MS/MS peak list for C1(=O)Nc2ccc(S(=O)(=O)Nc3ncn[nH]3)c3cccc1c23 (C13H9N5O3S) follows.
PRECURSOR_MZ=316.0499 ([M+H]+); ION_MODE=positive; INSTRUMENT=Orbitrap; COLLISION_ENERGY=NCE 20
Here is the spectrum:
strong (>30%): 232.0064 [C11H6NO3S+]
medium (5-30%): 168.0445 [C11H6NO+] 184.0394
weak (<5%): 172.0394 186.0551 196.0506
